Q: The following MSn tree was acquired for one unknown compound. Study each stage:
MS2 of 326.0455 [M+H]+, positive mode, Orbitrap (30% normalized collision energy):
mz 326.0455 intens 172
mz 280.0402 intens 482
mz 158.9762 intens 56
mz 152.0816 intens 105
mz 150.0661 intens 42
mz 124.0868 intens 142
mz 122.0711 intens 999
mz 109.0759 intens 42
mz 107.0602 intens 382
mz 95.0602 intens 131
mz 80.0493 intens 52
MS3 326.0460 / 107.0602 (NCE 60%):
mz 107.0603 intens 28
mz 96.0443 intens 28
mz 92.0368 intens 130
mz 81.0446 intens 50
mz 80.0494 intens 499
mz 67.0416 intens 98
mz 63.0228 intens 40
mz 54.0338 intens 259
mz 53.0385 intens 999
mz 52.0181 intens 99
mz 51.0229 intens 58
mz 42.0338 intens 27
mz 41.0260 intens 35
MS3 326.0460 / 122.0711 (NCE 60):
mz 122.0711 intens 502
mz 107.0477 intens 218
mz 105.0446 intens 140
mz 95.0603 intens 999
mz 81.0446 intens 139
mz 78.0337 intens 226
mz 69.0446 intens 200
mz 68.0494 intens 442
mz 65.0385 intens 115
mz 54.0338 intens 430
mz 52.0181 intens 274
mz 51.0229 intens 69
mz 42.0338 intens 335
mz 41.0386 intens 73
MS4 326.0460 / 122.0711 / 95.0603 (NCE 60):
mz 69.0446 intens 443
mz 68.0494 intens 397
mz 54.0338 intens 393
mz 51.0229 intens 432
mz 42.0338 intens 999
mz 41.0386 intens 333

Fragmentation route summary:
C14H14Cl2N3O2+, minus C8H7Cl2NO2 gives C6H7N2+
C14H14Cl2N3O2+, minus C8H6Cl2O2 gives C6H8N3+, minus CHN gives C5H7N2+
Question: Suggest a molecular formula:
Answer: C14H13Cl2N3O2
Question: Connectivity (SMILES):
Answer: O=C(C(O)c1cc(Cl)cc(Cl)c1)N1CCc2[nH]ncc2C1
